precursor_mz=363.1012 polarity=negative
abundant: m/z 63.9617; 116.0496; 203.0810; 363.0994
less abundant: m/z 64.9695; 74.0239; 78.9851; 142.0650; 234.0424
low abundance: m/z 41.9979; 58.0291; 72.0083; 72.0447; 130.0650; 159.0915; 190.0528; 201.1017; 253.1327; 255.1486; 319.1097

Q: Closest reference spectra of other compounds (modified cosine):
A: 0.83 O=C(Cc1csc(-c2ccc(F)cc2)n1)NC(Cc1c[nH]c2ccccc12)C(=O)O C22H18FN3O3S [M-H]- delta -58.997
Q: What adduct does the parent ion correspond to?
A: [M-H]-
Q: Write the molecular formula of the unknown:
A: C17H20N2O5S
Q: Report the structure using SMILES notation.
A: O=C(CC1CCS(=O)(=O)C1)NC(Cc1c[nH]c2ccccc12)C(=O)O
Q: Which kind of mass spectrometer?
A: Orbitrap ID-X
Q: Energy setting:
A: NCE 20/30/60 merged
